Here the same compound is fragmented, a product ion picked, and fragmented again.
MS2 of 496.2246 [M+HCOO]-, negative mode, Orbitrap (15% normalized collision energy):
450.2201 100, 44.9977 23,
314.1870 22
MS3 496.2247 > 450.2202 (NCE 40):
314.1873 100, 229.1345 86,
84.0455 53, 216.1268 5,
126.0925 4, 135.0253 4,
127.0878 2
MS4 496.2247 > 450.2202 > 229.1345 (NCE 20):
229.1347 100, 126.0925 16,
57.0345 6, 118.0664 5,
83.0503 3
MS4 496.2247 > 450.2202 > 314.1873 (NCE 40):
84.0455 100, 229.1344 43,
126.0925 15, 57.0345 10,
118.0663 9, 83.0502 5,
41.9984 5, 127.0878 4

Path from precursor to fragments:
C27H31FN3O5- -(CH2O2)-> C26H29FN3O3- -(C12H12FNO2)-> C14H17N2O-
C27H31FN3O5- -(CH2O2)-> C26H29FN3O3- -(C8H5FO)-> C18H24N3O2-
FORMULA	C26H30FN3O3
SMILES	O=C(NC(CN1CCCC1=O)c1ccccc1)C1CCCN(C(=O)Cc2ccc(F)cc2)C1
